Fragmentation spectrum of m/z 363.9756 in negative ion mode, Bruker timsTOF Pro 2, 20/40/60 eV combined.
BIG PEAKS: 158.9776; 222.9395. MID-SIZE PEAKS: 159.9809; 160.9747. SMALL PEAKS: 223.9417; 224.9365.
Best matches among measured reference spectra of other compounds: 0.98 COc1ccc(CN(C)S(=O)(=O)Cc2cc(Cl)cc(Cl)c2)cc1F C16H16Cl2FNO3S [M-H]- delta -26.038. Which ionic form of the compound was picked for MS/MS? [M-H]-. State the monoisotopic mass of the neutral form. 364.9826. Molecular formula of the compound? C12H13Cl2N3O2S2. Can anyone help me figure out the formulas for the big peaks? 222.9395 C7H5Cl2O2S-, 158.9776 C7H5Cl2-. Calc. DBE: 7. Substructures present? sulfone, benzene ring, aryl chloride. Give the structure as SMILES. CCCNc1nnc(S(=O)(=O)Cc2ccc(Cl)cc2Cl)s1.
